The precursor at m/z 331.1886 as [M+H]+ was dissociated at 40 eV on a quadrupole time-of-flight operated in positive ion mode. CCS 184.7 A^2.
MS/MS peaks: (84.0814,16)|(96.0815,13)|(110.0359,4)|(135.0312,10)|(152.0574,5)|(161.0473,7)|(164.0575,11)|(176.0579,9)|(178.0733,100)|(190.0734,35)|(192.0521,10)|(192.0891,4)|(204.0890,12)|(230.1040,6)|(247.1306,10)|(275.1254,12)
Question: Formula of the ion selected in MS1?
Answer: C16H23N6O2+
Question: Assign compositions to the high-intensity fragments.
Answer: 275.1254 C12H15N6O2+, 204.0890 C9H10N5O+, 192.0521 C7H6N5O2+, 190.0734 C8H8N5O+, 178.0733 C7H8N5O+, 164.0575 C6H6N5O+, 96.0815 C6H10N+, 84.0814 C5H10N+
Question: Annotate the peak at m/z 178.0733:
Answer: C7H8N5O+
Question: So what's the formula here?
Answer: C16H22N6O2
Question: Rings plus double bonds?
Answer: 9
Question: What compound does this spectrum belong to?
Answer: 4-{1-tert-butyl-4-oxo-1H,4H,5H-pyrazolo[3,4-d]pyrimidin-6-yl}-1-cyclopropylpiperazin-2-one
Question: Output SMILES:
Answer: CC(C)(C)n1ncc2c(=O)[nH]c(N3CCN(C4CC4)C(=O)C3)nc21
